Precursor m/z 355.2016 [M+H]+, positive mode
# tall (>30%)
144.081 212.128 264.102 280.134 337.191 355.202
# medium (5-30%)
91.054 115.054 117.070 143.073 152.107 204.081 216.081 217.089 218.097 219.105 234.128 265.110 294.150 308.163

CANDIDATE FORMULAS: C21H26N2O3 (-0.1 ppm), C12H28FN6O3P (-0.4 ppm), C11H24F2N8O3 (+1.1 ppm); 21 CHNOPSFCl formulas within 5 ppm
FORMULA: C21H26N2O3
FRAGMENTS: 280.134 C18H18NO2+, 264.102 C17H14NO2+, 144.081 C10H10N+
NP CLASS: Alkaloids / Tryptophan alkaloids
SMILES: N12CCCC3(CC)CC(O)(C(=O)OC)n4c(c(c5ccccc54)CC1)C23
NAME: vincamine
INSTRUMENT: Orbitrap ID-X, MSn scans merged into one pseudo-MS2
COLLISION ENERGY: NCE 20/40/45/60 merged
